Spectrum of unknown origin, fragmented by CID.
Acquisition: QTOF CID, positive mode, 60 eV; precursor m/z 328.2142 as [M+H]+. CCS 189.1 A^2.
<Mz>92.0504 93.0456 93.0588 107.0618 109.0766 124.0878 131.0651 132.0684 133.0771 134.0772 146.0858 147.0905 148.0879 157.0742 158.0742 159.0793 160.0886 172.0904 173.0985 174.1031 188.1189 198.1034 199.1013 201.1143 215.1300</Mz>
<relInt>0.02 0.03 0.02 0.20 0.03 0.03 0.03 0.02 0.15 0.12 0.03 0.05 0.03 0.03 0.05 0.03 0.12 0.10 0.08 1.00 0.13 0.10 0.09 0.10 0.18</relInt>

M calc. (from [M+H]+): 328.2142 - 1.0073 = 327.2069 Da
Of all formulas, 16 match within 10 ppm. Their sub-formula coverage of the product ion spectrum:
C15H26FN5O2 -0.4 ppm, 34%
C16H30N3O2P -2.0 ppm, 35%
C18H25N5O +3.1 ppm, 92%
The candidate C18H25N5O wins on explained fragment intensity; error +3.1 ppm, RDBE 9.
So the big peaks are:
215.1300 C12H15N4+, loss of C6H11NO
188.1189 C11H14N3+, loss of C7H12N2O
174.1031 C10H12N3+, loss of C8H14N2O
160.0886 C9H10N3+, loss of C9H16N2O
107.0618 C6H7N2+, loss of C12H19N3O
Interpreted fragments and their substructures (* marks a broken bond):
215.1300 *Cc1c(C)nn(-c2nc(C)cc(C)n2)c1C
107.0618 *c1nc(C)cc(C)n1
Compound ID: 2-[1-(4,6-dimethylpyrimidin-2-yl)-3,5-dimethyl-1H-pyrazol-4-yl]-N-(2-methylidenebutyl)acetamide; molecular formula C18H25N5O; SMILES C=C(CC)CNC(=O)Cc1c(C)nn(-c2nc(C)cc(C)n2)c1C
